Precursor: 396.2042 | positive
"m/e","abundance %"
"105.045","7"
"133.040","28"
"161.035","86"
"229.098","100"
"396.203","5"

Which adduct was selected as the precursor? [M+H]+
Which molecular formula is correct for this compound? C21H25N5O3
What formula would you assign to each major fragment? 229.098 C13H13N2O2+, 161.035 C8H5N2O2+, 133.040 C7H5N2O+
Candidate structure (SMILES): Cc1nc(C2(NC(=O)c3ccc4c(c3)[nH]c(=O)n4C3CCCC3)CCCC2)no1
Which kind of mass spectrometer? Bruker timsTOF Pro 2
Which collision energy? stepped 20/40/60 eV
